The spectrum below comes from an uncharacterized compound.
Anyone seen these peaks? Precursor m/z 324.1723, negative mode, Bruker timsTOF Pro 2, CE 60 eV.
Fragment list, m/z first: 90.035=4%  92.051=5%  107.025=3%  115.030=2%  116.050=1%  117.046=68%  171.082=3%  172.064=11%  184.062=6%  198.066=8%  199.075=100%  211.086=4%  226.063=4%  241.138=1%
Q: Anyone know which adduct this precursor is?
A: [M-H]-
Q: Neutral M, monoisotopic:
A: 325.1790
Q: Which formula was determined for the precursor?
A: C19H22N3O2-
Q: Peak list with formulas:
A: 198.066 C11H8N3O-; 184.062 C11H8N2O-; 172.064 C10H8N2O-; 92.051 C6H6N-; 90.035 C6H4N-
Q: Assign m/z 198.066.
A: C11H8N3O-
Q: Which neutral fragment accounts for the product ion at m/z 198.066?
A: C8H14O
Q: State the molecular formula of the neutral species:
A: C19H23N3O2
Q: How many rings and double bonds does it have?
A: 10
Q: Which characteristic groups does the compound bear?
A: amide; benzene ring; pyrimidine
Q: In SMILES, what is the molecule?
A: Cc1cc(=O)[nH]c(-c2ccc(NC(=O)CCC3CCCC3)cc2)n1
Q: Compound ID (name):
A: 3-cyclopentyl-N-[4-(4-methyl-6-oxo-1,6-dihydropyrimidin-2-yl)phenyl]propanamide
